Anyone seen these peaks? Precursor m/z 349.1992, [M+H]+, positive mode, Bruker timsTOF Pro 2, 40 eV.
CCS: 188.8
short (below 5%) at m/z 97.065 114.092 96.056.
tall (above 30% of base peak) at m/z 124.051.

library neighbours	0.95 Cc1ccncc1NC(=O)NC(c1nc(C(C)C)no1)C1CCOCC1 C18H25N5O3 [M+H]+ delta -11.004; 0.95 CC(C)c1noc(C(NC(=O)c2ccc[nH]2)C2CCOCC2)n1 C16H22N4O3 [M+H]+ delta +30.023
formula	C16H24N6O3
smiles	CC(C)c1noc(C(NC(=O)Nc2ccnn2C)C2CCOCC2)n1
